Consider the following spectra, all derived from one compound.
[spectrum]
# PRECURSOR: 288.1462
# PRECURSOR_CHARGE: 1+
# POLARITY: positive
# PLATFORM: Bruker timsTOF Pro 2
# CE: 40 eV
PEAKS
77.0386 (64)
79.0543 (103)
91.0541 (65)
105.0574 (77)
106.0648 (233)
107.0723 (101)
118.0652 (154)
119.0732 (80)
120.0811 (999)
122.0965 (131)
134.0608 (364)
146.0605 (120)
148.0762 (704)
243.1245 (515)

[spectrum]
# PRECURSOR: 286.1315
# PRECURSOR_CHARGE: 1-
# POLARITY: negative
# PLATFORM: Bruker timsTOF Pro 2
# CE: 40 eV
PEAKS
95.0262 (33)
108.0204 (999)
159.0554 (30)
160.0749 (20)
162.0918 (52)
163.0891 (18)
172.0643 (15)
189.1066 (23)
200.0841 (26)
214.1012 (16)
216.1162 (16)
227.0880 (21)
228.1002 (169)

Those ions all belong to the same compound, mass 287.1389 from 288.1462 as [M+H]+; 287.1388 from 286.1315 as [M-H]-.
Question: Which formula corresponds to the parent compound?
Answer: C14H17N5O2
Question: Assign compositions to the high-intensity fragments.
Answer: from the [M+H]+ precursor, 243.1245 C13H15N4O+; 148.0762 C9H10NO+; 134.0608 C8H8NO+; 120.0811 C8H10N+; 106.0648 C7H8N+
Question: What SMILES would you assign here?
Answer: CN(C)c1cccc(C(=O)Nc2cnn(CC(N)=O)c2)c1
